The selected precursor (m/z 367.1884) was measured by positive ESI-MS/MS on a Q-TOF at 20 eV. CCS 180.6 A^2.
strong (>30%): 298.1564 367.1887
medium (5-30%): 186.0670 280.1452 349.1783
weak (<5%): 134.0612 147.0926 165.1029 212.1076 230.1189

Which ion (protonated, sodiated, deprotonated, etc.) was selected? [M+H]+. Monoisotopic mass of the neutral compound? 366.1804. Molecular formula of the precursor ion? C19H23N6O2+. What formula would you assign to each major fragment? 349.1783 C19H21N6O+, 298.1564 C17H20N3O2+, 280.1452 C17H18N3O+, 230.1189 C14H16NO2+, 186.0670 C10H8N3O+, 147.0926 C9H11N2+. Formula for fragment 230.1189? C14H16NO2+. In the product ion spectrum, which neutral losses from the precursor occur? H2O (water) to 349.1783. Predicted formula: C19H22N6O2. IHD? 12. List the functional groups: amide; alcohol; benzene ring; pyrazole. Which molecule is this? rac-N-[(1R,2R)-2-hydroxy-4-[(1H-pyrazol-1-yl)methyl]cyclopentyl]-2-[(1H-1,2,4-triazol-1-yl)methyl]benzamide. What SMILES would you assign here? O=C(NC1CC(Cn2cccn2)CC1O)c1ccccc1Cn1cncn1.
